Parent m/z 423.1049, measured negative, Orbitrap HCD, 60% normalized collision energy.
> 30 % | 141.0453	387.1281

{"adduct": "[M+Cl]-", "formula": "C22H20N4OS", "smiles": "O=C(c1csc(-c2cc3ccccc3[nH]2)n1)N1CCN(c2ccccc2)CC1"}
